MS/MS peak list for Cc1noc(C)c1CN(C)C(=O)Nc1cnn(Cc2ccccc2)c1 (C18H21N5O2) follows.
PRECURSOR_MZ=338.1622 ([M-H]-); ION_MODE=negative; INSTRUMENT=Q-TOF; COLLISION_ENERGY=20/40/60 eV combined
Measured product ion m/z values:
mass,INTENSITY (%),annotation
81.0335,58,C5H5O-
108.0205,3,C4H2N3O-
172.0882,100,C10H10N3-
229.1095,51,C12H13N4O-
338.1629,27,C18H20N5O2-
CCS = 191.5
